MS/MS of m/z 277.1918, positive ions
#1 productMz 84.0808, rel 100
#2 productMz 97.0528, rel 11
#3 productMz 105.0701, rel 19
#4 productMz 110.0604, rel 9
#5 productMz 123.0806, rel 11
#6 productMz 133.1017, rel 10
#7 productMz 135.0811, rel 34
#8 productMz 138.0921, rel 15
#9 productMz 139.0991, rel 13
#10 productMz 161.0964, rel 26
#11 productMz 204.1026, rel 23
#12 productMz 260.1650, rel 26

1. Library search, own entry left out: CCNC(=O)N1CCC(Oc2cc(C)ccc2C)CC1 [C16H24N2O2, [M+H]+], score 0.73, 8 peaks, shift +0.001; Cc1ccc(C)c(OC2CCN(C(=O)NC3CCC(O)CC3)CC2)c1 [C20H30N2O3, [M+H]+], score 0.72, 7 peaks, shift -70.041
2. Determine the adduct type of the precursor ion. [M+H]+
3. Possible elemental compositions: C16H24N2O2 (+2.7 ppm), C15H29ClO2 (-3.9 ppm), C9H21FN8O (+8.3 ppm), C13H28N2O2S (-9.5 ppm); 8 CHNOPSFCl formulas within 10 ppm
4. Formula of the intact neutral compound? C16H24N2O2
5. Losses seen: H3N (ammonia) to 260.1650
6. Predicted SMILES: Cc1ccc(OC2CCN(C(=O)CCN)CC2)cc1C
7. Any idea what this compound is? 3-amino-1-[4-(3,4-dimethylphenoxy)piperidin-1-yl]propan-1-one
8. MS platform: Bruker timsTOF Pro 2
9. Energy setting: 40 eV
10. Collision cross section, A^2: 176.3
